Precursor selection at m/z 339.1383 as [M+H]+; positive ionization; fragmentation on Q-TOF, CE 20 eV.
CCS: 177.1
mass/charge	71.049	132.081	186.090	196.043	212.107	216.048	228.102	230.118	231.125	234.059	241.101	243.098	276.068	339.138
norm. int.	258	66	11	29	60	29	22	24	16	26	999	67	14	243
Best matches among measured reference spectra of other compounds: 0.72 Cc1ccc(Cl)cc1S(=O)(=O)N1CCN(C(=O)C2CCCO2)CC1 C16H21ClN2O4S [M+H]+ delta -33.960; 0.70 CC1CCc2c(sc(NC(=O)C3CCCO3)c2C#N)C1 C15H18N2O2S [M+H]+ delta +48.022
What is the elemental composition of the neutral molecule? C16H22N2O4S
Q: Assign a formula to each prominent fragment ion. 241.101 C11H17N2O2S+, 212.107 C14H14NO+, 132.081 C9H10N+, 71.049 C4H7O+
Note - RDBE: 7
What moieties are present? amide; sulfonamide; benzene ring
Translate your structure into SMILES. CN(C)S(=O)(=O)c1ccc2c(c1)N(C(=O)C1CCCO1)CCC2
